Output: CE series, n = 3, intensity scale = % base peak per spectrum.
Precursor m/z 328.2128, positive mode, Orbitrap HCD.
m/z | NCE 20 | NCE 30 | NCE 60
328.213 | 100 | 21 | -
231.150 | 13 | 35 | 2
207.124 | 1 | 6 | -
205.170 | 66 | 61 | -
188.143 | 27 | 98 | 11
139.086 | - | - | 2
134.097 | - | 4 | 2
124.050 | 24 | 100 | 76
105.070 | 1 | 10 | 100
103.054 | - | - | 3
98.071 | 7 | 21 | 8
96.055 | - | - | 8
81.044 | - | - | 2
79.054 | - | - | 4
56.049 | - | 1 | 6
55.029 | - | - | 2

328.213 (C18H26N5O+) is most intense at low collision energy but is overtaken by 105.070 (C8H9+) at high collision energy.
{"adduct": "[M+H]+", "formula": "C18H25N5O", "smiles": "Cn1ccc(NC(=O)NC2CCN(CCc3ccccc3)CC2)n1"}
